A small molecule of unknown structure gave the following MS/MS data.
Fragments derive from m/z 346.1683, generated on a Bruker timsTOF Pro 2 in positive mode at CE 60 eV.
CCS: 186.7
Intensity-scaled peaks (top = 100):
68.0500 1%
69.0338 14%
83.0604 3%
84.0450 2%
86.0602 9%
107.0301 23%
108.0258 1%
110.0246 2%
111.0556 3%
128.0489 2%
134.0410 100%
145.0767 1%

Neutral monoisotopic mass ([M+H]+): 346.1683 - 1.0073 = 345.1610 Da
formula_candidates=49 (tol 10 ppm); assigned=C17H20FN5O2; error=+2.7 ppm; rdbe=10
Taking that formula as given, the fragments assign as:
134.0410 C8H5FN+, loss of C9H16N4O2
107.0301 C7H4F+, loss of C10H17N5O2
86.0602 C4H8NO+, loss of C13H13FN4O
69.0338 C4H5O+, loss of C13H16FN5O
Annotation: CC(C)c1noc(CCCNC(=O)NCc2ccc(C#N)cc2F)n1, C17H20FN5O2
